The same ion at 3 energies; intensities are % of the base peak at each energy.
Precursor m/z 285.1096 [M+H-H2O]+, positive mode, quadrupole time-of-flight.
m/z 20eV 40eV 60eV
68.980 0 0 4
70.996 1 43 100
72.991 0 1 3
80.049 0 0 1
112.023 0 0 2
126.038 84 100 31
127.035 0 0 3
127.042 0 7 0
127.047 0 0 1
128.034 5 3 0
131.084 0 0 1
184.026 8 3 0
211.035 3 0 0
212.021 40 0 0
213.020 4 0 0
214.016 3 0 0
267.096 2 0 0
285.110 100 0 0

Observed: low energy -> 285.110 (C13H21N2OS2+) base peak; high energy -> 70.996 (C3H3S+) base peak.
Fragments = 212.021 C9H10NOS2+; 126.038 C6H8NS+; 70.996 C3H3S+
Formula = C13H22N2O2S2
Smiles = CCc1nc(CS(=O)C(C)C(=O)NCC(C)C)cs1
Name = 2-[(2-ethyl-1,3-thiazol-4-yl)methanesulfinyl]-N-(2-methylpropyl)propanamide
